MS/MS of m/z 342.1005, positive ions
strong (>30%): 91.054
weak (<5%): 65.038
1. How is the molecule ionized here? [M+H]+
2. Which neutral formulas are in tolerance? C18H16ClN3O2 (+0.3 ppm), C7H19Cl2F2N7O2 (-3.8 ppm), C12H16F4N3O2P (+4.7 ppm); 37 CHNOPSFCl formulas within 5 ppm
3. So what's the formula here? C18H16ClN3O2
4. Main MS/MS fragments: 91.054 C7H7+
5. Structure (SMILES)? O=C(COc1ccccc1Cl)Nc1cnn(Cc2ccccc2)c1
6. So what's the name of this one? N-(1-benzyl-1H-pyrazol-4-yl)-2-(2-chlorophenoxy)acetamide
7. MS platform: Orbitrap ID-X
8. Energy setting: 60% (normalized)
